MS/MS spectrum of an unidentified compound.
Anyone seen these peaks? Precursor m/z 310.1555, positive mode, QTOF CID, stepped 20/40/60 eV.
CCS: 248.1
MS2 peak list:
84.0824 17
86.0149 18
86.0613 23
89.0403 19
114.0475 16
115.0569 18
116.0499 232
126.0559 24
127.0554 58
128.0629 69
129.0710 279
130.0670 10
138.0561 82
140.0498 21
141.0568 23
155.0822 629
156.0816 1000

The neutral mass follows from [M+H]+ as 310.1555 - 1.0073 = 309.1482 Da.
Mass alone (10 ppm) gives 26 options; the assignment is C18H19N3O2, error +1.6 ppm, RDBE 11.
Explained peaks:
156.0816 C11H10N+, loss of C7H10N2O2
155.0822 C7H11N2O2+, loss of C11H9N
138.0561 C7H8NO2+, loss of C11H12N2
129.0710 C10H9+, loss of C8H11N3O2
128.0629 C10H8+, loss of C8H12N3O2
127.0554 C10H7+, loss of C8H13N3O2
116.0499 C8H6N+, loss of C10H14N2O2
Assign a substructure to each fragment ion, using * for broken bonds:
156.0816 *C1CCCc2cc(C#N)ccc21
155.0822 *NCc1noc2c1COCC2
138.0561 *Cc1noc2c1COCC2
129.0710 *c1ccc2c(c1)CCCC2*
The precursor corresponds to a C18H19N3O2 species with structure N#Cc1ccc2c(c1)CCCC2NCc1noc2c1COCC2.
